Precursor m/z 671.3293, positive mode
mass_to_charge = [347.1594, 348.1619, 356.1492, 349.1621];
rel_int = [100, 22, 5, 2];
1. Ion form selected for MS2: [2M+Na]+
2. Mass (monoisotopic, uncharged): 324.1699
3. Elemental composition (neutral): C17H20N6O
4. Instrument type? Bruker timsTOF Pro 2
5. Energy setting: 40 eV
6. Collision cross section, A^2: 256.7
